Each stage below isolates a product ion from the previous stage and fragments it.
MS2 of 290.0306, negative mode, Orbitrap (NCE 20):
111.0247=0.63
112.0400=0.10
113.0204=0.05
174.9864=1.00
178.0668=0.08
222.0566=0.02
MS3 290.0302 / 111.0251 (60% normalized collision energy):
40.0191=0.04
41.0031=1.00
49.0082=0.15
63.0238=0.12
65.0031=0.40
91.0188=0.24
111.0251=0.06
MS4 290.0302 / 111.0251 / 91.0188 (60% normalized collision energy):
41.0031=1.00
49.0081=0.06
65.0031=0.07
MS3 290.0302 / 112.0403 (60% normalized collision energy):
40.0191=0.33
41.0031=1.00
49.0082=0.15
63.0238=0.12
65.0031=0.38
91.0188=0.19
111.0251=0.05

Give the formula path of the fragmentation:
C11H10F2NO4S-, minus C6H4F2O2S gives C5H6NO2-
Precursor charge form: [M-H]-. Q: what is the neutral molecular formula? C11H11F2NO4S. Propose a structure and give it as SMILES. O=C(O)C1CCCN1S(=O)(=O)c1c(F)cccc1F.
